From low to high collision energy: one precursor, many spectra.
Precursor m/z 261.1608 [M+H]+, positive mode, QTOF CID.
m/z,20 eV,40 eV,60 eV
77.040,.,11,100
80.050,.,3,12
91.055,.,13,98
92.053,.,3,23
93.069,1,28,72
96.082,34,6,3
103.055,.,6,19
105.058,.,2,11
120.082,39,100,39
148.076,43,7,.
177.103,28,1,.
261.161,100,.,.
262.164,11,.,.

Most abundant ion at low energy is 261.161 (C15H21N2O2+); at high energy it is 77.040 (C6H5+).
Identify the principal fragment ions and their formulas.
177.103 C10H13N2O+, 148.076 C9H10NO+, 120.082 C8H10N+, 105.058 C7H7N+, 103.055 C8H7+, 96.082 C6H10N+, 91.055 C7H7+, 80.050 C5H6N+
So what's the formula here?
C15H20N2O2
Output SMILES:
CC(C)c1ccc(C(=O)N2CCC23CCOC3)nc1
